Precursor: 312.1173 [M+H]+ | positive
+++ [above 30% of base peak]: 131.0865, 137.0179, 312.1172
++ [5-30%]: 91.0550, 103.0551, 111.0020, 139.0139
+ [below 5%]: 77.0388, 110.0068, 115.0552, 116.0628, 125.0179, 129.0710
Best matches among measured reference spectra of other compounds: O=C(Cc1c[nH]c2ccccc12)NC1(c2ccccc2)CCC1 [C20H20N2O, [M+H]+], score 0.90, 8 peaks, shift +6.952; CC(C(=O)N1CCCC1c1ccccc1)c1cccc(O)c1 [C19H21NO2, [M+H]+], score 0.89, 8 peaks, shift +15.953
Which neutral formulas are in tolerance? C11H16F3N3O4 (+2.4 ppm), C17H17N3OS (+2.5 ppm), C22H14FN (-3.2 ppm), C11H19F2N3O3S (-4.8 ppm), C10H18FN3O7 (-9.2 ppm); 40 CHNOPSFCl formulas within 10 ppm
Candidate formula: C17H17N3OS
PRECURSOR_FORMULA: C17H18N3OS+
Connectivity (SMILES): O=C(NCc1cn2ccsc2n1)C1(c2ccccc2)CCC1
Which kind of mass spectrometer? Bruker timsTOF Pro 2
Collision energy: 20/40/60 eV combined
Collision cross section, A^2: 175.3
